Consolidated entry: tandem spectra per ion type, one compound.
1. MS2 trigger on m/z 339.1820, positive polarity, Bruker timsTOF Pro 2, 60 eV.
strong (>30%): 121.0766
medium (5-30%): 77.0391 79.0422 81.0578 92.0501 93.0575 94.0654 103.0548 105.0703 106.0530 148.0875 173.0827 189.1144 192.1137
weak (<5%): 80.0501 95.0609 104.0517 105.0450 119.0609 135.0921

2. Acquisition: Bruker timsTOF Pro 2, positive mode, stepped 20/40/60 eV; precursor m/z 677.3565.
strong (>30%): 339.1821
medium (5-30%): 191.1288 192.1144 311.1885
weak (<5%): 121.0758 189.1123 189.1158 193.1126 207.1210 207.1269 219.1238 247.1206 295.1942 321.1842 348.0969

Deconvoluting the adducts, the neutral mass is 338.1747 from 339.1820 as [M+H]+, 338.1746 from 677.3565 as [2M+H]+.
What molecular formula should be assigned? C19H22N4O2. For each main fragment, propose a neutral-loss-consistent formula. from the [2M+H]+ precursor, 339.1821 C19H23N4O2+, 311.1885 C18H23N4O+, 192.1144 C10H14N3O+, 191.1288 C10H15N4+. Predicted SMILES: Cc1ccccc1C1C(=O)NCCN1C(=O)c1cc(N(C)C)ccn1.
